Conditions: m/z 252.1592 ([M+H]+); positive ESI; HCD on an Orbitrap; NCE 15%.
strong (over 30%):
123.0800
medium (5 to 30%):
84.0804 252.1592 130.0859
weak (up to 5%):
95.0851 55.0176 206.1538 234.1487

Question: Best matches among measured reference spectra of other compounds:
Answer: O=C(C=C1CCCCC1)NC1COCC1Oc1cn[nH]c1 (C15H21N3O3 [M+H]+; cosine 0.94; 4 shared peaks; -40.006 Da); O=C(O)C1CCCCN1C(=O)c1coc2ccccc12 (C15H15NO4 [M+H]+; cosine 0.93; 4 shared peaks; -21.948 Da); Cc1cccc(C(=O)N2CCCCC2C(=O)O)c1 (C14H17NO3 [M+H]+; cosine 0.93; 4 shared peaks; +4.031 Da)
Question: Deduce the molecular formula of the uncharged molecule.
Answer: C14H21NO3
Question: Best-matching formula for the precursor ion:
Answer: C14H22NO3+
Question: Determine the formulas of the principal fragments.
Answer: 130.0859 C6H12NO2+, 123.0800 C8H11O+, 84.0804 C5H10N+
Question: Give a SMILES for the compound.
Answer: C1CCCC12CC2C(=O)NC1(C(=O)O)CCCC1
